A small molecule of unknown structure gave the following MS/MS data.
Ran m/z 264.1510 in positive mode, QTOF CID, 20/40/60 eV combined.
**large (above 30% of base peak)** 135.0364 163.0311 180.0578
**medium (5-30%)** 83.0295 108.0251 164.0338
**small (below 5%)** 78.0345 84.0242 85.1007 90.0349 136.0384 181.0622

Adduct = [M+H]+
Neutral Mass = 263.1434
Fragments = 180.0578 C8H7FN3O+; 163.0311 C8H4FN2O+; 135.0364 C7H4FN2+
Formula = C14H18FN3O
Rdbe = 7
Smiles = CCC(C)(CC)NC(=O)c1nc2ccccn2c1F
